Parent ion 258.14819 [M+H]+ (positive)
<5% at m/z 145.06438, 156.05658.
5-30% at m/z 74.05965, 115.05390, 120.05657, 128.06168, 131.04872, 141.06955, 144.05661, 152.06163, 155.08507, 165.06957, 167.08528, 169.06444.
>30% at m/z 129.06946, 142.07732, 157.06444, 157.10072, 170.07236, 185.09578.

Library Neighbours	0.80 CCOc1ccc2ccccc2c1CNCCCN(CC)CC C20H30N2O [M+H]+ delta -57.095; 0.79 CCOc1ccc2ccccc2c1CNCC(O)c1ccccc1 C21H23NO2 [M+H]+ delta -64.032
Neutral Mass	257.1416
Formula	C16H19NO2
Fragments	185.09578 C13H13O+, 170.07236 C12H10O+, 157.10072 C12H13+, 157.06444 C11H9O+, 152.06163 C12H8+, 142.07732 C11H10+, 141.06955 C11H9+, 129.06946 C10H9+
Rdbe	8
Groups	amide; benzene ring
Smiles	CCC(=O)NCC=C1CCc2ccc3c(c21)CCO3
Instrument	Orbitrap ID-X
Collision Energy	NCE 60
